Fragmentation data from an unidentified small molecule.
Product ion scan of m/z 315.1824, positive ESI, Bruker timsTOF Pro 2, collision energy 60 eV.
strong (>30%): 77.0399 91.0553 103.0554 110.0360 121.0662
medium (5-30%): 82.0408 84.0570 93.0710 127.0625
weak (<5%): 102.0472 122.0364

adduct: [M+H]+
formula: C17H22N4O2
smiles: CC(NC(=O)Nc1cnn(C(C)C2CC2)c1)c1cccc(O)c1
name: 3-[1-(1-cyclopropylethyl)-1H-pyrazol-4-yl]-1-[(1S)-1-(3-hydroxyphenyl)ethyl]urea
